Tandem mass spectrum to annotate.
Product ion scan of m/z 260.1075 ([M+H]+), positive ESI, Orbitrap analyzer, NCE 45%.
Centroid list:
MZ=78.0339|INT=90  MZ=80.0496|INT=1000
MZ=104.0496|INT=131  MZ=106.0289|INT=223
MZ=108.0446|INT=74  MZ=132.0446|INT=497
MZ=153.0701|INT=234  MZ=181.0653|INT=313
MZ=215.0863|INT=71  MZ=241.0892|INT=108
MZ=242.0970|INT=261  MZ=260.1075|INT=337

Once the [M+H]+ adduct is accounted for, M = 260.1075 - 1.0073 = 259.1002 Da.
Formula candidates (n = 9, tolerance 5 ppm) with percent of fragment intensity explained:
C18H13NO +2.0 ppm, 100%
C15H14FNO2 -2.4 ppm, 85%
C8H11F2N7O +3.5 ppm, 100%
Candidate C18H13NO preferred (+2.0 ppm, RDBE 13); candidates such as C8H11F2N7O achieve the same coverage only with more heteroatom kinds.
Annotated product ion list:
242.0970 C18H12N+, loss of water (H2O)
241.0892 C18H11N+, loss of H3O
181.0653 C13H9O+, loss of C5H5N
153.0701 C12H9+, loss of C6H5NO
132.0446 C8H6NO+, loss of C10H8
106.0289 C6H4NO+, loss of C12H10
104.0496 C7H6N+, loss of C11H8O
80.0496 C5H6N+, loss of C13H8O
78.0339 C5H4N+, loss of C13H10O
Q: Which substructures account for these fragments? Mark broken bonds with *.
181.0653 *C(=O)C=Cc1ccc2ccccc2c1
153.0701 *C=Cc1ccc2ccccc2c1
132.0446 *C=CC(=O)c1cccnc1
106.0289 *C(=O)c1cccnc1
It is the C18H13NO compound drawn as c1(C=CC(=O)c2cccnc2)ccc2ccccc2c1.
